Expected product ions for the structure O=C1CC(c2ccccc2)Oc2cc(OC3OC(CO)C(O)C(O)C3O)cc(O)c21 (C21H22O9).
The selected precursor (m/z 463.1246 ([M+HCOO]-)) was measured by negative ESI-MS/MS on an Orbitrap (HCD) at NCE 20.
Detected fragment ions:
• (255.0654;100) (C15H11O4-)
• (417.1188;20) (C21H21O9-)
• (297.0760;5) (C17H13O5-)
• (279.0656;4) (C17H11O4-)
• (44.9977;3) (CHO2-)
